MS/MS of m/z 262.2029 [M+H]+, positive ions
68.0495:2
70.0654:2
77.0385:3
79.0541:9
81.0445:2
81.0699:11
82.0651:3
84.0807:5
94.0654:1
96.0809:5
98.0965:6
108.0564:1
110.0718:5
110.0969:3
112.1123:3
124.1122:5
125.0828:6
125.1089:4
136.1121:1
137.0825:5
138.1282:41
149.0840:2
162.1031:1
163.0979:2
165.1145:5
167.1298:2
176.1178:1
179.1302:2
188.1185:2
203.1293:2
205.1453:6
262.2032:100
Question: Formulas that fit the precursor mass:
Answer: C14H23N5 (+1.1 ppm), C11H24FN5O (-3.3 ppm), C13H28ClN3 (-5.9 ppm), C13H27NO4 (+6.2 ppm)
Question: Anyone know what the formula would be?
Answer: C14H23N5
Question: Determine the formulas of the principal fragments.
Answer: 205.1453 C11H17N4+, 138.1282 C9H16N+, 125.0828 C5H9N4+, 81.0699 C6H9+, 79.0541 C6H7+
Question: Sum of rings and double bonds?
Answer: 6
Question: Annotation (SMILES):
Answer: Cc1nnc(NCC2CCCCN2C2CC2)nc1C
Question: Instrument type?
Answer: Bruker timsTOF Pro 2
Question: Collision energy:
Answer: stepped 20/40/60 eV
Question: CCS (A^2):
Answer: 160.5
